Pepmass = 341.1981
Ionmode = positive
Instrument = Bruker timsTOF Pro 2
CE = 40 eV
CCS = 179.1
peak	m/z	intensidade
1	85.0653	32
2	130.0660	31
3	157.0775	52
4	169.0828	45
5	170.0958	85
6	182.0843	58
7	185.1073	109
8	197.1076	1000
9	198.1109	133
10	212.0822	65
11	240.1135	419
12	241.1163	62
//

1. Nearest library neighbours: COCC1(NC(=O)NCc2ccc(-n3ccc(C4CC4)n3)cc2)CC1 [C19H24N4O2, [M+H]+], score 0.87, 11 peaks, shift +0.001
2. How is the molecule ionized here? [M+H]+
3. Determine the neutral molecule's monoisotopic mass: 340.1899
4. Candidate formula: C19H24N4O2
5. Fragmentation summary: 240.1135 C14H14N3O+; 212.0822 C12H10N3O+; 197.1076 C13H13N2+; 185.1073 C12H13N2+; 182.0843 C12H10N2+; 157.0775 C10H9N2+; 85.0653 C5H9O+
6. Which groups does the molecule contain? urea, benzene ring, pyrazole
7. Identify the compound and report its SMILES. O=C(NCc1ccc(-n2ccc(C3CC3)n2)cc1)NC1CCCOC1
